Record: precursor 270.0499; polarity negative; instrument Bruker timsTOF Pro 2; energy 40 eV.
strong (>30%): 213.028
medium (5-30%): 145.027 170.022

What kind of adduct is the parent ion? [M-H]-. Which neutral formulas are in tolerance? C11H8F3N3O2 (+1.2 ppm), C14H10FN3S (-2.8 ppm), C10H13ClF3NO2 (-5.6 ppm), C8H17NO5S2 (+8.7 ppm), C17H6FN3 (+9.6 ppm); 29 CHNOPSFCl formulas within 10 ppm. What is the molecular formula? C11H8F3N3O2. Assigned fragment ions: 170.022 C8H3F3N-, 145.027 C7H4F3-. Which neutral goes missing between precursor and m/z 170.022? C3H4N2O2. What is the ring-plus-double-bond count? 8. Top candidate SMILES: Cc1noc(NC(=O)c2cccc(C(F)(F)F)c2)n1.
